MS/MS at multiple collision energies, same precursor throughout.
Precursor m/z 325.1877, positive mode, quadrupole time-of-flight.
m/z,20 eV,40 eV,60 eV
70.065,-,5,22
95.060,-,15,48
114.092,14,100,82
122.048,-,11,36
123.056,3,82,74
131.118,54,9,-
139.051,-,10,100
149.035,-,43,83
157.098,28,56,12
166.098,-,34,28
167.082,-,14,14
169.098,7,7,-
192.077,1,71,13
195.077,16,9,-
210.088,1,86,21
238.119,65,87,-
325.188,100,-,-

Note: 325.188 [C15H25N4O4+] is the top peak at low CE, replaced by 139.051 [C6H7N2O2+] once the energy is high.
{"adduct": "[M+H]+", "fragments": "238.119 C11H16N3O3+; 210.088 C9H12N3O3+; 195.077 C9H11N2O3+; 192.077 C9H10N3O2+; 167.082 C8H11N2O2+; 166.098 C8H12N3O+; 157.098 C7H13N2O2+; 149.035 C7H5N2O2+", "formula": "C15H24N4O4", "smiles": "CCOC(=O)c1cc(NC(=O)NCCN2CCOCC2)cn1C"}
